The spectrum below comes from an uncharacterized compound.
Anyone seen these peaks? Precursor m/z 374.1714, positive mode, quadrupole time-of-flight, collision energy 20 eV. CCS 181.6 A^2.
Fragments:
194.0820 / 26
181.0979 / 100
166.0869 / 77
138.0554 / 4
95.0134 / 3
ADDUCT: [M+H]+
PRECURSOR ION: C19H24N3O5+
FORMULA: C19H23N3O5
RDBE: 10
GROUPS: amide, piperazine, furan
SMILES: CC(C)C(NC(=O)c1ccco1)C(=O)N1CCN(C(=O)c2ccco2)CC1
NAME: N-{1-[4-(furan-2-carbonyl)piperazin-1-yl]-3-methyl-1-oxobutan-2-yl}furan-2-carboxamide
